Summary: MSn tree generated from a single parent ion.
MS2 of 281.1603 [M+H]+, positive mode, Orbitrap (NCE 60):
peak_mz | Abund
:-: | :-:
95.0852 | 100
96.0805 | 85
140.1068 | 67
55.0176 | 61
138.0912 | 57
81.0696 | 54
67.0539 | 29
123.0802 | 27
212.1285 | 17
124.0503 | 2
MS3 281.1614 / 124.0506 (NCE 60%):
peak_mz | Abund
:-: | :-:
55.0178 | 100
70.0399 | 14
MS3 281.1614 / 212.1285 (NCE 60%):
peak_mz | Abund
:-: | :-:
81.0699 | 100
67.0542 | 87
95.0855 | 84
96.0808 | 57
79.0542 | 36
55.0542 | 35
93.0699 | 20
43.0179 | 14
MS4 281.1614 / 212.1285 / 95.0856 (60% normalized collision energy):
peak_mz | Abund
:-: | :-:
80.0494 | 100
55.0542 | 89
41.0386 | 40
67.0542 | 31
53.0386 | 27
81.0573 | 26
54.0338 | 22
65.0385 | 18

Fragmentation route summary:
C13H21N4O3+, minus C8H15NO2 gives C5H6N3O+
C13H21N4O3+, minus C2H3N3 gives C11H18NO3+, minus C4H7NO3 gives C7H11+
Question: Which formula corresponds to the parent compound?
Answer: C13H20N4O3
Question: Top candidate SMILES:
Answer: C(=O)(O)CCC1CCCN(C(=O)CCn2cncn2)C1
